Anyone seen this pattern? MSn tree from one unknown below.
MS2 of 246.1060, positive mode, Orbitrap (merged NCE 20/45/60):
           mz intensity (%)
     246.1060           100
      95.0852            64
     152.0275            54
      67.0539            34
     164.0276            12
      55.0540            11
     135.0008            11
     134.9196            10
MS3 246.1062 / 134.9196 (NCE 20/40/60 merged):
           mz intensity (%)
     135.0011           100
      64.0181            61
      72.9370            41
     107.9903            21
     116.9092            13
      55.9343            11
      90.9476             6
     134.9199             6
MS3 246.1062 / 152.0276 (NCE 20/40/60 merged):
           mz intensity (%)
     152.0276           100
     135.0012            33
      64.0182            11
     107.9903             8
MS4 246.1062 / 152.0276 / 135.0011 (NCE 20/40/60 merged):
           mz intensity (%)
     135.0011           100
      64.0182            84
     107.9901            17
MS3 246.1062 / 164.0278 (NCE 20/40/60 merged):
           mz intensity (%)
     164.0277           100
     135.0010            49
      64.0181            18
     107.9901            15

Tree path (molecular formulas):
C13H16N3S+, minus C7H10 gives C6H6N3S+, minus H3N gives C6H3N2S+
C13H16N3S+, minus C6H10 gives C7H6N3S+
What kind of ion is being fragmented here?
[M+H-H2O]+
Elemental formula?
C13H17N3OS
Compound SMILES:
OC1(CNc2ncnc3sccc23)CCCCC1
